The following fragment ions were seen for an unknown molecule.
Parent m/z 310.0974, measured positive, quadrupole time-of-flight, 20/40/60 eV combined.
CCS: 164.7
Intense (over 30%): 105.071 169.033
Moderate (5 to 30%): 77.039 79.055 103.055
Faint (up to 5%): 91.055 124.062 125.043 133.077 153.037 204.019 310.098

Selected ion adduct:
[M+H]+
What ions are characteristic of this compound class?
77.039 = phenyl
What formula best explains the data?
C12H15N5O3S
Sum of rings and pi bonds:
8
Q: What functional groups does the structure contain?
amide, aniline nitrogen, sulfonamide, benzene ring
Molecular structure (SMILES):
CNC(=O)c1nn[nH]c1NS(=O)(=O)c1ccc(C)cc1C
